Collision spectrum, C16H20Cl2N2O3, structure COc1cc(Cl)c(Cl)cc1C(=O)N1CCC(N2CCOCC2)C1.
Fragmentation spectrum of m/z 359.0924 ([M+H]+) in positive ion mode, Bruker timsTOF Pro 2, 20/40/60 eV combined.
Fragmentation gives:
peak_mz             RelativeIntensity %
---------------------------------------
202.9669            100
359.0930            49
159.9485            21
187.9433            8
272.0244            8
144.9616            8
331.0616            4
111.0007            3
Collision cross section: 179.2
